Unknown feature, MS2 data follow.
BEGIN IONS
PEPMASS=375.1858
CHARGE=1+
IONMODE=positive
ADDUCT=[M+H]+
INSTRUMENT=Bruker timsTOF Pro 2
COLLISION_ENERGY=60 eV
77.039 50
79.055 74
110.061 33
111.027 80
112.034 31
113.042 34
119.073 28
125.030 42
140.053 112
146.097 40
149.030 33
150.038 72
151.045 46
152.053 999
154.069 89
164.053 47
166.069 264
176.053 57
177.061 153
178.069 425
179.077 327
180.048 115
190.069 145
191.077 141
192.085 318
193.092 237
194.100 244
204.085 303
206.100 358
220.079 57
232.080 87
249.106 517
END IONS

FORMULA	C19H26N4O2S
GROUPS	urea, piperidine, thiazole
SMILES	Cc1cc(CCNC(=O)N2CCCC(c3nc4c(s3)CCCC4)C2)on1
